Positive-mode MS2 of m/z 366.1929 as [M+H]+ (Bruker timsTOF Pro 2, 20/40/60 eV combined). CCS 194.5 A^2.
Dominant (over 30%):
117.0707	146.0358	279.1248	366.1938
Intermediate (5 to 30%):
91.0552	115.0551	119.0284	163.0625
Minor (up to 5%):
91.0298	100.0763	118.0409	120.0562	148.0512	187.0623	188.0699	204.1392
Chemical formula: C20H23N5O2
Structure, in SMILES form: O=C(NC(Cc1ccccc1)CN1CCOCC1)c1ccc2nncn2c1
